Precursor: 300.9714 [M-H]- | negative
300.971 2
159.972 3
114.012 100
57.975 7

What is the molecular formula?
C10H8Cl2N4OS
Note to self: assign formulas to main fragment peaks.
159.972 C6H4Cl2N-
Notes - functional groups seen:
urea, benzene ring, aryl chloride
Resolved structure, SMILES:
Cc1nnc(NC(=O)Nc2ccc(Cl)c(Cl)c2)s1
Which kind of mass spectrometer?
Orbitrap ID-X
Collision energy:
20% (normalized)
